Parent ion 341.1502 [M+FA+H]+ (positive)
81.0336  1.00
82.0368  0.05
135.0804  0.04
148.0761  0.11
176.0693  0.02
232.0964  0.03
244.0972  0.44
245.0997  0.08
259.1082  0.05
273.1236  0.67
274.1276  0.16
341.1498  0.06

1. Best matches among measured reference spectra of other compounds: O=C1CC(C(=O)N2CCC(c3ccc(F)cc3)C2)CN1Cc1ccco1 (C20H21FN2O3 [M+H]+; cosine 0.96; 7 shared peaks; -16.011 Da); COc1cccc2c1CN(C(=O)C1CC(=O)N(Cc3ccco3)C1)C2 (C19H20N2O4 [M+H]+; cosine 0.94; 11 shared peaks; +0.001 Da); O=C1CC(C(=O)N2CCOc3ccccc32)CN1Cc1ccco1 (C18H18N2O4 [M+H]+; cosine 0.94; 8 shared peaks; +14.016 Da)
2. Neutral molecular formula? C15H19FN2O3
3. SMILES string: C1(C(N)=O)CC(F)CN1C(=O)Cc1cccc(COC)c1
4. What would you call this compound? (2S,4R)-4-fluoro-1-{2-[3-(methoxymethyl)phenyl]acetyl}pyrrolidine-2-carboxamide
5. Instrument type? Bruker timsTOF Pro 2
6. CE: 20 eV
7. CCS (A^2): 183.7
